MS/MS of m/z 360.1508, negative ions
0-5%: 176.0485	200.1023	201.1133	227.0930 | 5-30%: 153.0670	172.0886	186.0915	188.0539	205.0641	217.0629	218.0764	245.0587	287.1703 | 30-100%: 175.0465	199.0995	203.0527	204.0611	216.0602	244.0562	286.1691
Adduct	[M-H]-
Formula	C17H23N5O2S
Smiles	CCc1ccc(-c2nc(SCC(=O)NCC(=O)NC(C)C)n[nH]2)cc1
Instrument	Bruker timsTOF Pro 2
Collision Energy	40 eV
Ccs	190.2
